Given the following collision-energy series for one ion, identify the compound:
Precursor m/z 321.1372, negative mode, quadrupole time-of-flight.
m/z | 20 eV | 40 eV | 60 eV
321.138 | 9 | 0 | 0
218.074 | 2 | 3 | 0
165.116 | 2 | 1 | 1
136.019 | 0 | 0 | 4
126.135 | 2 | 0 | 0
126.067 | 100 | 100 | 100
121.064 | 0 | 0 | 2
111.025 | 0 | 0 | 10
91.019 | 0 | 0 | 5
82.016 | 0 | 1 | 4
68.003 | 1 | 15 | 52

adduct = [M-H]-
fragments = 126.067 C5H8N3O-; 111.025 C6H4FO-; 68.003 C2N2O-
formula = C15H19FN4O3
smiles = CN(C)Cc1nc(C(C)(C)NC(=O)c2ccc(F)cc2O)no1
